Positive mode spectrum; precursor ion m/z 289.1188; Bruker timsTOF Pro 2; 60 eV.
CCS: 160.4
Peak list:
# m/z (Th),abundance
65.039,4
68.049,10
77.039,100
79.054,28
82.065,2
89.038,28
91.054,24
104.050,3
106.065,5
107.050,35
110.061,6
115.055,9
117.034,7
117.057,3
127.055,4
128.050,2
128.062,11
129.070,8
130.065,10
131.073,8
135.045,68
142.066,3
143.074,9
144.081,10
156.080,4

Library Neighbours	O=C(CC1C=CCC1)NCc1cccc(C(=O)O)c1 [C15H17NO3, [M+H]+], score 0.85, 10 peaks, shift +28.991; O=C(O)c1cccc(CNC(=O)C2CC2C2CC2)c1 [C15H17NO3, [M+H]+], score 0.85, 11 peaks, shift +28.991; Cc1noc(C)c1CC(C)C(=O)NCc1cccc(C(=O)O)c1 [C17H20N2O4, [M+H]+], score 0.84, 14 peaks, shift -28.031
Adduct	[M+H]+
Formula	C15H16N2O4
Fragments	135.045 C8H7O2+; 130.065 C9H8N+; 107.050 C7H7O+; 91.054 C7H7+; 89.038 C7H5+; 79.054 C6H7+; 77.039 C6H5+; 68.049 C4H6N+
Name	3-{[2-(3,5-dimethyl-1,2-oxazol-4-yl)acetamido]methyl}benzoic acid
Smiles	Cc1noc(C)c1CC(=O)NCc1cccc(C(=O)O)c1
